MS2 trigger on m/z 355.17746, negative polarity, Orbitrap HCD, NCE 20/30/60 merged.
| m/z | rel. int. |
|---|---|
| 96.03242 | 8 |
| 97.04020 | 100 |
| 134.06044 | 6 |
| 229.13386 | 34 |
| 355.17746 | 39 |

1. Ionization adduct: [M-H]-
2. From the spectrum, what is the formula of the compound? C19H24N4O3
3. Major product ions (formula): 229.13386 C14H17N2O-, 134.06044 C8H8NO-, 97.04020 C4H5N2O-, 96.03242 C4H4N2O-
4. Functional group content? amide; tertiary amine; benzene ring; piperidine
5. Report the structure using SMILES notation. Cc1cc(NC(=O)CN2CCC(NC(=O)c3ccccc3C)CC2)no1
